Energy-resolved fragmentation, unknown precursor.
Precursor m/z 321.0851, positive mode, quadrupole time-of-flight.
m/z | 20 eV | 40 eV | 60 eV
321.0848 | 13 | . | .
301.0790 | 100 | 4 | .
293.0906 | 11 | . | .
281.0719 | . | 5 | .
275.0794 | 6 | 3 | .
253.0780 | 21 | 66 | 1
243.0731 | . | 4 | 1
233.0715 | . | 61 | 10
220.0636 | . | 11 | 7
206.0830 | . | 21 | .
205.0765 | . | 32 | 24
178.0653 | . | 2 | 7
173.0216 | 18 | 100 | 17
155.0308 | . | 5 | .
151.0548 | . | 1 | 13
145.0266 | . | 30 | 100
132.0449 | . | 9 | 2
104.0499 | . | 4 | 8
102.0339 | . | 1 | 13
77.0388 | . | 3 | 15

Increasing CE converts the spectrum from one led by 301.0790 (C16H11F2N2O2+) to one led by 145.0266 (C7H4F3+).
- How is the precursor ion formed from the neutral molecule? [M+H]+
- Predicted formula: C16H11F3N2O2
- Proposed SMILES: O=C1CN(C(=O)c2ccccc2C(F)(F)F)c2ccccc2N1
